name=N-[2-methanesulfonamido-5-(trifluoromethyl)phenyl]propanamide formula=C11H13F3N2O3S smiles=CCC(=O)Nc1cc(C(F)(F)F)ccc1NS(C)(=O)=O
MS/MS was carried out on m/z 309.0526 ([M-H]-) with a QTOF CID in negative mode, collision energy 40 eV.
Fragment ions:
high (> 30 %) | 155.0427 [C7H5F2N2-] 175.0490 [C7H6F3N2-]
mid (5–30 %) | 78.9859 [CH3O2S-] 174.0409 181.0216 [C8H3F2N2O-] 201.0281 [C8H4F3N2O-] 213.0643 [C10H8F3N2-] 231.0753 [C10H10F3N2O-] 253.0260 [C8H8F3N2O2S-]
